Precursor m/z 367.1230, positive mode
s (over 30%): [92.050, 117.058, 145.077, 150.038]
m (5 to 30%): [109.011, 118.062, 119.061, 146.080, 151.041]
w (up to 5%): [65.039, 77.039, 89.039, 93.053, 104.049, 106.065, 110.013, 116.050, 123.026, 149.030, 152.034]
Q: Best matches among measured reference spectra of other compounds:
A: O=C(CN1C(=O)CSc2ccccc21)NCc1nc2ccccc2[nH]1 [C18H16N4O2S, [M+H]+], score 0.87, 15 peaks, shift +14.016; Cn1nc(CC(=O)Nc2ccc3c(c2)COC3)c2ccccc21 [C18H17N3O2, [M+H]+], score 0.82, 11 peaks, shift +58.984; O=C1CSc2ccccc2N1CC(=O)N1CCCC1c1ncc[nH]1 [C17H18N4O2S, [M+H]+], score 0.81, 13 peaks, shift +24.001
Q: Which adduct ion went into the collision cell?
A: [M+H]+
Q: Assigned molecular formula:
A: C19H18N4O2S
Q: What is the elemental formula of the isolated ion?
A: C19H19N4O2S+
Q: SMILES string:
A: CC(NC(=O)CN1C(=O)CSc2ccccc21)c1nc2ccccc2[nH]1
Q: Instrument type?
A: Bruker timsTOF Pro 2
Q: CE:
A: 60 eV
Q: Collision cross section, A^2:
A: 184.2
